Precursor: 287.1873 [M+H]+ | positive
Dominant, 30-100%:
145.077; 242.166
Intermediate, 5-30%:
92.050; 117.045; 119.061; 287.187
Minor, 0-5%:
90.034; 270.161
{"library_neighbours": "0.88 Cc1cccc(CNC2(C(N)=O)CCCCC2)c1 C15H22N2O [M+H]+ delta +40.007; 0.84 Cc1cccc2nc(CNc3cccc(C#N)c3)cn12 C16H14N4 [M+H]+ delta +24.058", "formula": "C16H22N4O", "groups": "amide, secondary amine, pyridine, imidazole", "smiles": "Cc1cccc2nc(CNC3(C(N)=O)CCCCC3)cn12", "instrument": "Bruker timsTOF Pro 2", "collision_energy": "stepped 20/40/60 eV", "ccs": "168.5"}
